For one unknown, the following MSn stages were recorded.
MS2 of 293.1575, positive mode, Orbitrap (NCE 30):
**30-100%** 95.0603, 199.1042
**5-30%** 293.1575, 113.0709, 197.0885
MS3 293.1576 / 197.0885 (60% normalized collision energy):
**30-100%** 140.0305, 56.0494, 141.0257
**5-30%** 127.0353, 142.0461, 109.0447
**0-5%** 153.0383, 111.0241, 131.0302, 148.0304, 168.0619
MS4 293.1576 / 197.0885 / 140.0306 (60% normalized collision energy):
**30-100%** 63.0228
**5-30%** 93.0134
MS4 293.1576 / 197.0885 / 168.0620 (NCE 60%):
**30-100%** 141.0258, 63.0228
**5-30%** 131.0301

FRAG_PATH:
C15H19F2N4+, minus C5H8N2 gives C10H11F2N2+, minus C3H7N gives C7H4F2N+
C15H19F2N4+, minus C5H8N2 gives C10H11F2N2+, minus CH3N gives C9H8F2N+
Ion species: [M+H]+
Elemental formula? C15H18F2N4
Structure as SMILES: c1(F)c(F)cccc1N1CCN(Cc2cc(C)[nH]n2)CC1
